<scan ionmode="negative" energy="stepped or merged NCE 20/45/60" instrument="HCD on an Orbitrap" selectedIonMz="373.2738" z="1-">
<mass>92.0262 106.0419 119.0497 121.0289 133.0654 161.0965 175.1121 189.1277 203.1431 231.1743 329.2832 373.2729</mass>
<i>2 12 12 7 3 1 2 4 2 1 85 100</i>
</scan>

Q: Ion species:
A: [M-H]-
Q: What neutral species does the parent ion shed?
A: CO2 (carbon dioxide) to 329.2832
Q: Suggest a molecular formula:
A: C24H38O3
Q: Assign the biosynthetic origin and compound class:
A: Polyketides; Aromatic polyketides; Catechols with side chains
Q: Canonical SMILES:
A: CCCCCCC=CCCCCCCCCCc1cccc(O)c1C(=O)O
Q: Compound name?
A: Ginkgolic acid C17:1
